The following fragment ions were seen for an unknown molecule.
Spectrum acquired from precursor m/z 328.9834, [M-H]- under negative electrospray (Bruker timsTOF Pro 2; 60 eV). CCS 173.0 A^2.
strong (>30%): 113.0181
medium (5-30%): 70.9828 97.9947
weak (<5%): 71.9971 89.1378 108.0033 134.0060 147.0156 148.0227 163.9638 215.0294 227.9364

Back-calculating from [M-H]-, 328.9834 + 1.0073 yields a neutral mass of 329.9907 Da.
Of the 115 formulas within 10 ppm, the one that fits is C12H11ClN2O3S2 (+2.2 ppm, RDBE 8).
Annotated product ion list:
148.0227 C8H6NS-, loss of C4H4ClNO3S
147.0156 C8H5NS-, loss of C4H5ClNO3S
113.0181 C4H5N2S-, loss of C8H5ClO3S
Each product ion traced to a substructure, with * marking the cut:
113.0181 *NCc1nc(*)cs1
Answer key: 2-{[2-(5-chlorothiophen-2-yl)propanamido]methyl}-1,3-thiazole-4-carboxylic acid (C12H11ClN2O3S2); SMILES c1(CNC(=O)C(C)c2ccc(Cl)s2)nc(C(=O)O)cs1
